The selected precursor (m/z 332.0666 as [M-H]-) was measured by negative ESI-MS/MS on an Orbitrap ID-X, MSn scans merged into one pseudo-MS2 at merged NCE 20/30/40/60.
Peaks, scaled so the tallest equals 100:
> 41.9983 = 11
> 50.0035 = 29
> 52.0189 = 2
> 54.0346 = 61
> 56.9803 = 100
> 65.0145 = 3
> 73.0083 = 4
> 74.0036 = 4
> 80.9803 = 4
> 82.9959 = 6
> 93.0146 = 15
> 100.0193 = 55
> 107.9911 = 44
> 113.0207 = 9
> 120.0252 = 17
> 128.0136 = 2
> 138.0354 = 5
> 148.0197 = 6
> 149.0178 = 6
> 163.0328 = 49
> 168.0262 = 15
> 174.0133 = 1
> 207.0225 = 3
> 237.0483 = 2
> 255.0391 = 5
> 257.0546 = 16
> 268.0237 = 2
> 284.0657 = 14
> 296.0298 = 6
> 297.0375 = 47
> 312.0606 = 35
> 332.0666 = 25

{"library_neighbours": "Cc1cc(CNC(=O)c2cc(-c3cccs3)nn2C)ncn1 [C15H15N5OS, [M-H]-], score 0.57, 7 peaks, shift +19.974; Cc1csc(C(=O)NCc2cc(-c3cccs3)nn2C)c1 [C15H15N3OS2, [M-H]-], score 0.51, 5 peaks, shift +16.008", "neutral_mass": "333.0747", "formula": "C16H13F2N3OS", "precursor_ion": "C16H12F2N3OS-", "diagnostic_ions": "41.9983 = cyanate", "rdbe": "11", "groups": "amide; benzene ring; thiophene; pyrazole; aryl fluoride", "smiles": "Cn1nc(-c2cccs2)cc1C(=O)NCc1ccc(F)cc1F"}
